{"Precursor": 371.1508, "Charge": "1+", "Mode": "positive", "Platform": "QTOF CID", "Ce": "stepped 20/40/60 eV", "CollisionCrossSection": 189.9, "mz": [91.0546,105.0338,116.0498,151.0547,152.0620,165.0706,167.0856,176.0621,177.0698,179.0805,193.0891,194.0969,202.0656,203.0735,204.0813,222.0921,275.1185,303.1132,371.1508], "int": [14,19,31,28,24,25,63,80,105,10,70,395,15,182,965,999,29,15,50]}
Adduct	[M+H]+
Formula	C22H18N4O2
Smiles	c1cccc2c1C(c1ccccc1)CN2C(=O)c1cc(Cn2cccn2)on1
Name	3-phenyl-1-{5-[(1H-pyrazol-1-yl)methyl]-1,2-oxazole-3-carbonyl}-2,3-dihydro-1H-indole
